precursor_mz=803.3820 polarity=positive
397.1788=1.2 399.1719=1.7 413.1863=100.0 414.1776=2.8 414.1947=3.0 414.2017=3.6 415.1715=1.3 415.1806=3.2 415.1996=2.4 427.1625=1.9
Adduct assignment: [2M+Na]+. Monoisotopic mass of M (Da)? 390.1977. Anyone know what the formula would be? C21H30N2O3S. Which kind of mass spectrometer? Bruker timsTOF Pro 2. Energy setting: 20 eV. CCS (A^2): 276.4.
